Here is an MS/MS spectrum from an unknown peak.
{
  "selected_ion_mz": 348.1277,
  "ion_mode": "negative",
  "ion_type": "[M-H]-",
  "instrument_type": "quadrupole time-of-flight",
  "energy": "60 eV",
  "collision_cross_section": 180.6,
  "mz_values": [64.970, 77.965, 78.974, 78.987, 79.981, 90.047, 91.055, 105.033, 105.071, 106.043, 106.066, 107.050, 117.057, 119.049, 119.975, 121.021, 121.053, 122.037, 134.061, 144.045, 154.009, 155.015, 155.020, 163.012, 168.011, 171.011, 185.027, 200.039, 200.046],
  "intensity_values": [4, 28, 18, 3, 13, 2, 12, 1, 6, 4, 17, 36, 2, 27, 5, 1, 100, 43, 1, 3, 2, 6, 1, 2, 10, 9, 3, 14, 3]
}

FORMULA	C18H23NO4S
SMILES	c1(CC(CO)NS(=O)(=O)c2cc(C)ccc2OC)ccccc1C
